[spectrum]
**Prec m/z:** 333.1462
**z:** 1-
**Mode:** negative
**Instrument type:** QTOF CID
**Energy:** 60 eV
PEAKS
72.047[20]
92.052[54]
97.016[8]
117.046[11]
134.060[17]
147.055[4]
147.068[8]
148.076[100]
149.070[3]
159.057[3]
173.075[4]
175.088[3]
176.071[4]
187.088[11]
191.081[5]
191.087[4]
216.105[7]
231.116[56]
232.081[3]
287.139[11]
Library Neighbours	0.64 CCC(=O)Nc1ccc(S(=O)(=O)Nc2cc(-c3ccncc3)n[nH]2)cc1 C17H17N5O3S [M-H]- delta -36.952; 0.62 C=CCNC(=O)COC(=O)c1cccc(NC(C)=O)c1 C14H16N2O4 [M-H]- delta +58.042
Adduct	[M+HCOO]-
Candidate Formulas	C8H22ClFN6O2 (+1.1 ppm), C16H20N2O3 (+2.1 ppm), C14H22F2N2S (+2.8 ppm), C13H24N2O3S (-9.6 ppm); 20 CHNOPSFCl formulas within 10 ppm
Formula	C16H20N2O3
Precursor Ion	C17H21N2O5-
Rdbe	8
Smiles	CCC(=O)Nc1cccc(C(=O)NC2CC3CCC2O3)c1
